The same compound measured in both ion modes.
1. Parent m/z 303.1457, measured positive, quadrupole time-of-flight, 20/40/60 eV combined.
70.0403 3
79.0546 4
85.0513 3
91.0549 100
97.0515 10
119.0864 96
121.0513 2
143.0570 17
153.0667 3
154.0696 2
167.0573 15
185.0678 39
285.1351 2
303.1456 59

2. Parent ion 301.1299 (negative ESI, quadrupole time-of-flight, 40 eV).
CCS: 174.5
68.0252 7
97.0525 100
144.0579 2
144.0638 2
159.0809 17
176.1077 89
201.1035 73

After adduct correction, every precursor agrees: 302.1384 from 303.1457 as [M+H]+; 302.1372 from 301.1299 as [M-H]-.
- So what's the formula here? C15H18N4O3
- Which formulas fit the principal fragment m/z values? from the [M+H]+ precursor, 185.0678 C6H9N4O3+, 167.0573 C6H7N4O2+, 143.0570 C4H7N4O2+, 119.0864 C9H11+, 97.0515 C3H5N4+
- Suggested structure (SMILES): CC(C)(CC(=O)Nc1ncn(CC(=O)O)n1)c1ccccc1
